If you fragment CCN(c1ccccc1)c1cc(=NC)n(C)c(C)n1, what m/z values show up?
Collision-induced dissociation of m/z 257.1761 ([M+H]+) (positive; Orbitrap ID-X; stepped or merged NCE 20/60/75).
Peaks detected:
**Tall** 257.176
**Medium** 186.103 159.092 157.076 95.060 95.049 71.060 56.049
